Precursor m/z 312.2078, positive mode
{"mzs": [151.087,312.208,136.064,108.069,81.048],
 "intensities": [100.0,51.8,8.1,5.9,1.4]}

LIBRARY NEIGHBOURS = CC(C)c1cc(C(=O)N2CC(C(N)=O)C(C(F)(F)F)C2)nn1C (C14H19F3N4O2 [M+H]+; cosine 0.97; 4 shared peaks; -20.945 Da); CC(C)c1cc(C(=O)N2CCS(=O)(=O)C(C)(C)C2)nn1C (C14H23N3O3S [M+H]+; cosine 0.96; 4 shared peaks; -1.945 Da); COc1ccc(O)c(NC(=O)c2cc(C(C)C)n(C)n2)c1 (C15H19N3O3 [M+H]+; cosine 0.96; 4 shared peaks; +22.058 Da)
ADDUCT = [M+H]+
CANDIDATE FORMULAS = C16H26FN3O2 (-1.2 ppm), C11H27ClFN7 (+1.5 ppm), C19H25N3O (+2.4 ppm), C13H27F2N3O3 (-4.9 ppm); 15 CHNOPSFCl formulas within 10 ppm
FORMULA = C19H25N3O
SMILES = CC(C)c1cc(C(=O)N2CCCC2Cc2ccccc2)nn1C
INSTRUMENT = Bruker timsTOF Pro 2
COLLISION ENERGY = stepped 20/40/60 eV
CCS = 176.7
